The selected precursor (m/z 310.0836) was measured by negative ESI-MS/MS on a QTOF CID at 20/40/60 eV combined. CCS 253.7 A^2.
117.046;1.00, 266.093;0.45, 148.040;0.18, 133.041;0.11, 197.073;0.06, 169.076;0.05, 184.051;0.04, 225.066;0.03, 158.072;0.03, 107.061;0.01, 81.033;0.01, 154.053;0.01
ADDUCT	[M-H]-
CANDIDATE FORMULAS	C6H17ClF3N7S (+0.6 ppm), C16H13N3O4 (+0.9 ppm), C10H19Cl2N5O2 (-2.3 ppm), C11H22ClN3OS2 (+5.1 ppm), C9H15F6N3S (+5.7 ppm); 50 CHNOPSFCl formulas within 10 ppm
FORMULA	C16H13N3O4
SMILES	Cc1occc1C(=O)Nc1ccccc1-n1ccc(C(=O)O)n1
